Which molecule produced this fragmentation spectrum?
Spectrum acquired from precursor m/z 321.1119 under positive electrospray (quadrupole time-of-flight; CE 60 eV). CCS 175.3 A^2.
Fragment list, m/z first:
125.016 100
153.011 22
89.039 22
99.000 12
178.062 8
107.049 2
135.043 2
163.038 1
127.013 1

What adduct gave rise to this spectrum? [M+H]+. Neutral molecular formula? C15H17ClN4O2. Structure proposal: Cc1cc(Cl)ccc1C(=O)Nc1c(C(C)C)n[nH]c1C(N)=O.
